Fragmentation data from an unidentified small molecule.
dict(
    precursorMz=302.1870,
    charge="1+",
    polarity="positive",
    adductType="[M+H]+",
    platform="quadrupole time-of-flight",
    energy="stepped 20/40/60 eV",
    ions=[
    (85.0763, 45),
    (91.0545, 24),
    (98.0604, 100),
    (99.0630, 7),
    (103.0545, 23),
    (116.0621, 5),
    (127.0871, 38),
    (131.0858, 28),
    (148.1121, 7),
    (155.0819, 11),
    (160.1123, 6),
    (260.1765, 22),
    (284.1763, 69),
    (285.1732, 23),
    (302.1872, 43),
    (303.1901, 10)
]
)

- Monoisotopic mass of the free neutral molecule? 301.1790
- Interpreted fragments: 284.1763 C17H22N3O+, 260.1765 C15H22N3O+, 131.0858 C10H11+, 127.0871 C6H11N2O+, 103.0545 C8H7+, 98.0604 C5H8NO+, 91.0545 C7H7+, 85.0763 C4H9N2+
- Formula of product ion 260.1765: C15H22N3O+
- What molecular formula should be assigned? C17H23N3O2
- What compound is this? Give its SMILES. O=C1CCN(CC(=O)NCC2(c3ccccc3)CC2)CCN1
- What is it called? 2-(5-oxo-1,4-diazepan-1-yl)-N-[(1-phenylcyclopropyl)methyl]acetamide
